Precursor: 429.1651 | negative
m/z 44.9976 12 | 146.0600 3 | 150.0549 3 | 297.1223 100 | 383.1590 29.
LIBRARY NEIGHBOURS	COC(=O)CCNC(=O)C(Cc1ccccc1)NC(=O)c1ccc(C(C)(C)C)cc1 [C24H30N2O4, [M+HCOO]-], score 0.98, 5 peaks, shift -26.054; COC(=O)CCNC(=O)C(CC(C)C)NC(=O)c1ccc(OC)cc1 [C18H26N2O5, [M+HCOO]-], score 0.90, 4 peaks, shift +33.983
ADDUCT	[M+HCOO]-
FORMULA	C21H24N2O5
PRECURSOR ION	C22H25N2O7-
FRAGMENTS	383.1590 C21H23N2O5-, 297.1223 C17H17N2O3-, 44.9976 CHO2-
NEUTRAL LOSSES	CH2O2 (formic acid from the adduct) to 383.1590
SMILES	COC(=O)CCNC(=O)C(Cc1ccccc1)NC(=O)c1ccc(OC)cc1
INSTRUMENT	Orbitrap ID-X
COLLISION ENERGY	NCE 15%
